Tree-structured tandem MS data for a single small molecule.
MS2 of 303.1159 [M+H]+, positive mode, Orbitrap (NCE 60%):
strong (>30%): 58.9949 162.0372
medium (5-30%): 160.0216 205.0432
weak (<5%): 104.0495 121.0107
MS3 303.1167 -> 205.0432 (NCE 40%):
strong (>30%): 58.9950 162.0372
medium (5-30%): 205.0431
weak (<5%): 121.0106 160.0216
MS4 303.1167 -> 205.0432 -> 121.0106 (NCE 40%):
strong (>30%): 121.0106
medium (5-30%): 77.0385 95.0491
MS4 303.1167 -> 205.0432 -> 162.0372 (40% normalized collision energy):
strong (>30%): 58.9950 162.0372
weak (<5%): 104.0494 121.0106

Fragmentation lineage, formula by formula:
C16H19N2O2S+ -(C6H10O)-> C10H9N2OS+ -(CHNO)-> C9H8NS+
Proposed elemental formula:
C16H18N2O2S
Putative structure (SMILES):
CC1(NC(=O)c2cnc(-c3ccccc3)s2)CCOCC1
